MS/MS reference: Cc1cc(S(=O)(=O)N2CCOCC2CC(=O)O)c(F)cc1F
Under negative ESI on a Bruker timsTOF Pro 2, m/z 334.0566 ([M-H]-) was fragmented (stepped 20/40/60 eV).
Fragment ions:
-----
107.030   0.06 = C7H4F-,
109.045   0.04 = C7H6F-,
122.041   0.04,
127.036   0.09 = C7H5F2-,
173.007   0.20 = C7H6FO2S-,
191.000   0.02,
229.022   0.05 = C9H8FNO3S-,
290.067   1.00 = C12H14F2NO3S-,
334.059   0.05 = C13H14F2NO5S-
-----
CCS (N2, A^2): 173.7
